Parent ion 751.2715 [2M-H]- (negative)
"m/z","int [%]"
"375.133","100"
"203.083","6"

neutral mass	376.1399
formula	C20H19F3N2O2
smiles	Cc1cc(C(F)(F)F)ccc1CNC(=O)c1ccc2c(c1)NC(=O)C2(C)C
instrument	Bruker timsTOF Pro 2
collision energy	stepped 20/40/60 eV
ccs	276.3
